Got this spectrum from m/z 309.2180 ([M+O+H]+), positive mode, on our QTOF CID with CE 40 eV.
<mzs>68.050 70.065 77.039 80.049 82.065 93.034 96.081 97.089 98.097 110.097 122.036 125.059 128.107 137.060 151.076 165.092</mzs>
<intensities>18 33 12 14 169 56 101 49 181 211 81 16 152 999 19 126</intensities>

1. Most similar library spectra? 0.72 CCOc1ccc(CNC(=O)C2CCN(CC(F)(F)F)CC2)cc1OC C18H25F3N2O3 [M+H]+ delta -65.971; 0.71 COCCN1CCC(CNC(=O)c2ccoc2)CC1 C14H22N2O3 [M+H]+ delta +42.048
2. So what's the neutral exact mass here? 292.2151
3. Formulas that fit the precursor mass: C10H28N8S (+0.2 ppm), C14H29FN2O3 (-1.4 ppm), C17H28N2O2 (+2.5 ppm), C15H33O3P (-3.2 ppm), C16H33ClO2 (-3.8 ppm); 9 CHNOPSFCl formulas within 10 ppm
4. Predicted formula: C17H28N2O2
5. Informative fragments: 70.065 = pyrrolinium (proline/pyrrolidine immonium)
6. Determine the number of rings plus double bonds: 5
7. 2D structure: C(C)N1CCC(CNCc2ccc(OCC)c(OC)c2)C1
